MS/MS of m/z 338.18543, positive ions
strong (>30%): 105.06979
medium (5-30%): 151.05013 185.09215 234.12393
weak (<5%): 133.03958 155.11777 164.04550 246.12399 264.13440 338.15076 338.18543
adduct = [M+H]+
neutral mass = 337.1790
formula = C20H23N3O2
precursor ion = C20H24N3O2+
fragments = 234.12393 C12H16N3O2+, 105.06979 C8H9+
name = 3-(3-methylbutyl)-1-[(4-methylphenyl)methyl]-1H,2H,3H,4H-pyrido[2,3-d]pyrimidine-2,4-dione
smiles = c1cc(Cn2c(=O)n(CCC(C)C)c(=O)c3cccnc32)ccc1C
instrument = Orbitrap ID-X
collision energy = NCE 30
